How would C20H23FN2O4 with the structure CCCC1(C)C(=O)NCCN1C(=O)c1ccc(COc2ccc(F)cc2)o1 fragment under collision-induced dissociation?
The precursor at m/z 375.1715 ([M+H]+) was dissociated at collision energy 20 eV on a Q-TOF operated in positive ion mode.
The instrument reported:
#Ion m/z  Intensity  ion
97.0653  3.8  C6H9O+
151.0634  15.3
207.1501  8.8
235.1443  3.9  C13H19N2O2+
236.1527  53.6
262.0884  22.2  C14H13FNO3+
263.1396  31.6
304.1351  19.1  C17H19FNO3+
332.1292  3.2  C18H19FNO4+
347.1778  100.0  C19H24FN2O3+
375.1722  28.8  C20H24FN2O4+
Collision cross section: 187.8
